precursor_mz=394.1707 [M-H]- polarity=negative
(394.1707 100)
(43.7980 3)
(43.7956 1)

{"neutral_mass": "395.1780", "formula": "C21H25N5OS", "instrument": "Orbitrap ID-X", "collision_energy": "NCE 20%"}
